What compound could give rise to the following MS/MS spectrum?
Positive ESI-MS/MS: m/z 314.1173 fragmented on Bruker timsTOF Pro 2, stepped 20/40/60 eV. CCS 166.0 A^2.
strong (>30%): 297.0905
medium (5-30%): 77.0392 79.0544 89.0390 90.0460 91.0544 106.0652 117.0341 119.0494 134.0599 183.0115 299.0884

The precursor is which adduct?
[M+H]+
Molecular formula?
C13H19N3O4S
Report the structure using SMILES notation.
CCN(CC(=O)NC)S(=O)(=O)c1ccc(C)c(C(N)=O)c1
Name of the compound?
5-{ethyl[(methylcarbamoyl)methyl]sulfamoyl}-2-methylbenzamide
